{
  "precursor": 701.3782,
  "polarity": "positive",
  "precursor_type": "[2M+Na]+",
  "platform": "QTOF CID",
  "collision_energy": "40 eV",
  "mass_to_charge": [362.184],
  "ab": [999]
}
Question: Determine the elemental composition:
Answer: C20H25N3O2
Question: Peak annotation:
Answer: 362.184 C20H25N3NaO2+
